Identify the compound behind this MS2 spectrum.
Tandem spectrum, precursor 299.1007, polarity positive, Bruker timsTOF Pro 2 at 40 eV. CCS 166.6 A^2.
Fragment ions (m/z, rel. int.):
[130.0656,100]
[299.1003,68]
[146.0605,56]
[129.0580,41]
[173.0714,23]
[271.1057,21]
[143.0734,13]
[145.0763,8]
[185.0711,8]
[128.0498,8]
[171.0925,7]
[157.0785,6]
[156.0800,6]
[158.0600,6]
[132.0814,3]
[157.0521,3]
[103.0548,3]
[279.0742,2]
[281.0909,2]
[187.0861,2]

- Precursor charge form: [M+H]+
- What's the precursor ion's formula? C14H14F3N2O2+
- Annotate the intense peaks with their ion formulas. 271.1057 C13H14F3N2O+; 185.0711 C11H9N2O+; 173.0714 C10H9N2O+; 145.0763 C9H9N2+; 130.0656 C9H8N+
- Name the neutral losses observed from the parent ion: CO (carbon monoxide) to 271.1057
- Molecular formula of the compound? C14H13F3N2O2
- What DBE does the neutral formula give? 8
- What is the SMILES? O=C(NCCC(O)C(F)(F)F)c1ccnc2ccccc12
